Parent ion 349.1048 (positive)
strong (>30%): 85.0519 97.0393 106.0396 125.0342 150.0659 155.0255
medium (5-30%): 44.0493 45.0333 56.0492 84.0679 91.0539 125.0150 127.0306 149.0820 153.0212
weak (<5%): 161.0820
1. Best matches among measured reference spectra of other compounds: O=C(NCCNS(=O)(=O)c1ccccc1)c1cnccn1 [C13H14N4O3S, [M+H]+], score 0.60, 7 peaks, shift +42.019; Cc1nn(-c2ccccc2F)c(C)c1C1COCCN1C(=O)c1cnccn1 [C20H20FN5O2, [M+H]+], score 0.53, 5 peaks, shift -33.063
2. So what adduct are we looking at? [M+H]+
3. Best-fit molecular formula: C16H17ClN4O3
4. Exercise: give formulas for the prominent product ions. 150.0659 C7H8N3O+, 125.0342 C5H5N2O2+, 97.0393 C4H5N2O+
5. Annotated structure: Cc1cc(OCC(=O)NCCNC(=O)c2cnccn2)ccc1Cl
6. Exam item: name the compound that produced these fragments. N-(2-{[(4-chloro-3-methylphenoxy)acetyl]amino}ethyl)pyrazine-2-carboxamide
7. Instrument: Orbitrap ID-X
8. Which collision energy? 60% (normalized)
